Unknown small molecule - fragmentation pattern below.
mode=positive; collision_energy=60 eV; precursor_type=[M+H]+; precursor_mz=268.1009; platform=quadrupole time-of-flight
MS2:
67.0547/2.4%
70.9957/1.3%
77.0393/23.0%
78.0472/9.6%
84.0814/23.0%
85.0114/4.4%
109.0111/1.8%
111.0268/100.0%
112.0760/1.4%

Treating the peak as [M+H]+ leaves a neutral of 268.1009 - 1.0073 = 267.0936 Da.
Elemental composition C13H17NO3S (+2.7 ppm, RDBE 6), picked from 17 formulas within 10 ppm.
So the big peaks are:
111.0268 C6H7S+, loss of C7H11NO3
85.0114 C4H5S+, loss of C9H13NO3
84.0814 C5H10N+, loss of C8H8O3S; tetrahydropyridinium (piperidine type)
78.0472 C6H6+, loss of C7H12NO3S
77.0393 C6H5+, loss of C7H13NO3S
Record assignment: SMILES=CC(C(=O)N1CCCC(C(=O)O)C1)c1cccs1; formula=C13H17NO3S
Stereo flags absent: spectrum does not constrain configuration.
